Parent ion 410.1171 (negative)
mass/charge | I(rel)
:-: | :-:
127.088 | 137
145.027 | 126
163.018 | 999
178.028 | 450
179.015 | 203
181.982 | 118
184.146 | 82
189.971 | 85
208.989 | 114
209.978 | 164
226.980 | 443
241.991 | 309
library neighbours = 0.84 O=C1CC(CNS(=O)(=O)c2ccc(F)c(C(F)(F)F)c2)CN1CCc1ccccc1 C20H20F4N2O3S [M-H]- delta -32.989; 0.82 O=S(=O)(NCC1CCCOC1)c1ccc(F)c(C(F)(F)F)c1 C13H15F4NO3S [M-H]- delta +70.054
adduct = [M-H]-
neutral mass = 411.1240
candidate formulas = C22H14FN7O (0.0 ppm), C16H21F4N3O3S (+1.0 ppm), C24H20F3NS (-6.0 ppm), C12H22ClN7O7 (-6.2 ppm); 182 CHNOPSFCl formulas within 10 ppm
formula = C16H21F4N3O3S
fragments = 241.991 C7H4F4NO2S-; 226.980 C7H3F4O2S-; 208.989 C7H4F3O2S-; 184.146 C9H18N3O-; 145.027 C7H4F3-; 127.088 C6H11N2O-
smiles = NC(=O)C1CCCN(CCCNS(=O)(=O)c2ccc(F)c(C(F)(F)F)c2)C1
instrument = Bruker timsTOF Pro 2
collision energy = 60 eV
ccs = 187.1
